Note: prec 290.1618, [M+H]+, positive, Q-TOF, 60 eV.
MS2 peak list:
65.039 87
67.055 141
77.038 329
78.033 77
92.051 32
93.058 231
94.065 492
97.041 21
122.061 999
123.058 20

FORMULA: C14H19N5O2
SMILES: Cc1ccn(C)c1C(=O)N1CCC(O)(Cn2ccnn2)C1
NAME: 1-(1,3-dimethyl-1H-pyrrole-2-carbonyl)-3-[(1H-1,2,3-triazol-1-yl)methyl]pyrrolidin-3-ol
